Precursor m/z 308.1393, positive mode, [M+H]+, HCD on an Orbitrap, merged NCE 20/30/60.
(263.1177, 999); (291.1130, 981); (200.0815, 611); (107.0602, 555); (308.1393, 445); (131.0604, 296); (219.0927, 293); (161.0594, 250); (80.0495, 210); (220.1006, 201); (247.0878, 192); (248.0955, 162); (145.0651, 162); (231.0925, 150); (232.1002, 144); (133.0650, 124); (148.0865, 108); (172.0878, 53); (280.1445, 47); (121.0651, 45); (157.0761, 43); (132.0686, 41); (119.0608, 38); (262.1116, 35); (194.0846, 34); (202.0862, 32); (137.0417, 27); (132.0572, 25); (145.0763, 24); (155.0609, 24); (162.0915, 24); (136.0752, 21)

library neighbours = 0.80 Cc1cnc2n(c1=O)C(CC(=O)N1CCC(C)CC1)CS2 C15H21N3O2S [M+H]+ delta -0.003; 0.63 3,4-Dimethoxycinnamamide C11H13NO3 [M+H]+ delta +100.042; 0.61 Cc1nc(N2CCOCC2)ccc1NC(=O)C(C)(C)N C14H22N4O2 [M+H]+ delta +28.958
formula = C18H17N3O2
neutral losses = H3N (ammonia) to 291.1130, CH3NO (formamide (or NH3 + CO)) to 263.1177
class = Organoheterocyclic compounds > Benzodiazepines
groups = lactam, methoxy, aniline nitrogen, benzene ring
smiles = c1ccc2c(c1)NC(c1ccc(OC)cc1)C1=C(CNC1=O)N2
